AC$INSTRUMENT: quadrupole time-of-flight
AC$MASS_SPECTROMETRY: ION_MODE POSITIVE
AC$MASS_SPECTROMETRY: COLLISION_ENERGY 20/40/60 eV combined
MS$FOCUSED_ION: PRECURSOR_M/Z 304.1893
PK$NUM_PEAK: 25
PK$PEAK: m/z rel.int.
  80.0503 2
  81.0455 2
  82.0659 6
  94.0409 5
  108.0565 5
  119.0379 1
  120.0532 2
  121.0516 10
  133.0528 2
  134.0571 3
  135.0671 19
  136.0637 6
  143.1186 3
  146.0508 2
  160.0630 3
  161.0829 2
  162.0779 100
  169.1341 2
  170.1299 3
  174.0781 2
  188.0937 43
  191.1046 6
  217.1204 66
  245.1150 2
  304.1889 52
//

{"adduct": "[M+H]+", "formula": "C14H21N7O", "name": "N-(propan-2-yl)-2-(4-{[1,2,4]triazolo[4,3-a]pyrazin-8-yl}piperazin-1-yl)acetamide", "smiles": "CC(C)NC(=O)CN1CCN(c2nccn3cnnc23)CC1"}
